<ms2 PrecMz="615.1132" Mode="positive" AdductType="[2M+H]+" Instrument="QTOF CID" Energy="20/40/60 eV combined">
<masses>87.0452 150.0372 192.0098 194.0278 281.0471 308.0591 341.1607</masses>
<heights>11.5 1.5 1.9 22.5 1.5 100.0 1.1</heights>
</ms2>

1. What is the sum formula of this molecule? C14H13NO5S
2. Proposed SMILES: O=C(O)c1cc2cc(NC(=O)C3COCCO3)ccc2s1
3. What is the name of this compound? 5-(1,4-dioxane-2-amido)-1-benzothiophene-2-carboxylic acid
